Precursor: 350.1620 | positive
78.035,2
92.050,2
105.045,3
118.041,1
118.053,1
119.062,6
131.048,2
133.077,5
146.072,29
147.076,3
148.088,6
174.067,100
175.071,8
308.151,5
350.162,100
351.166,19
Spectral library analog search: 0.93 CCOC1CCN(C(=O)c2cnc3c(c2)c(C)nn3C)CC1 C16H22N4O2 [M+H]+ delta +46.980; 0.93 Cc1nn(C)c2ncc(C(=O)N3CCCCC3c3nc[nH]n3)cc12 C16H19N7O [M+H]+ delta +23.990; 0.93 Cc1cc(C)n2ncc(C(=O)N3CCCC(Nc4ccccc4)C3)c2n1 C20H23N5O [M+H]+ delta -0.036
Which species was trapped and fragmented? [M+H]+
Monoisotopic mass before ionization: 349.1539
Suggest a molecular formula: C19H19N5O2
What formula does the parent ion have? C19H20N5O2+
Annotate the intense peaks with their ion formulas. 174.067 C9H8N3O+; 146.072 C8H8N3+; 119.062 C7H7N2+
Present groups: amide, benzene ring, pyridine, pyrazole
Best-matching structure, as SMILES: CC(=O)N1CCc2cc(NC(=O)c3cnc4c(c3)c(C)nn4C)ccc21
Compound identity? N-(1-acetyl-2,3-dihydro-1H-indol-5-yl)-1,3-dimethyl-1H-pyrazolo[3,4-b]pyridine-5-carboxamide
MS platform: Bruker timsTOF Pro 2
Collision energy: stepped 20/40/60 eV
CCS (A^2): 191.8
